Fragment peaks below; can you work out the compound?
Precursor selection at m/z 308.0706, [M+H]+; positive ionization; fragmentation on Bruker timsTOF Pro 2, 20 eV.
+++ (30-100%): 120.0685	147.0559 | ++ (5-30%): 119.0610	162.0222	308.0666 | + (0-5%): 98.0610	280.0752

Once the [M+H]+ adduct is accounted for, M = 308.0706 - 1.0073 = 307.0633 Da.
My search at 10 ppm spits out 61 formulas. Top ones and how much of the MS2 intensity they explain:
C8H16F2NO7P +0.3 ppm, 100%
C12H11FN5O2P -0.4 ppm, 100%
C11H7F2N7O2 +1.3 ppm, 100%
C13H13N3O4S +2.1 ppm, 100%
C8H8F3N7O3 -2.4 ppm, 100%
C13H13N3O4S and C11H7F2N7O2 tie on the fragments. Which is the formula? C13H13N3O4S (+2.1 ppm, RDBE 9).
Fragment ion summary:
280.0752 C12H14N3O3S+, loss of carbon monoxide (CO)
162.0222 C5H8NO3S+, loss of C8H6N2O
147.0559 C8H7N2O+, loss of C5H7NO3S
120.0685 C7H8N2+, loss of C6H6NO4S
119.0610 C7H7N2+, loss of C6H7NO4S
Fragment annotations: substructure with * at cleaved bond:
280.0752 *CN(c1ccccc1N*)S(=O)(=O)c1c(C)noc1C
162.0222 *S(=O)(=O)c1c(C)noc1C
147.0559 *N1CC(=O)Nc2ccccc21
In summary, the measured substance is Cc1noc(C)c1S(=O)(=O)N1CC(=O)Nc2ccccc21, of composition C13H13N3O4S.
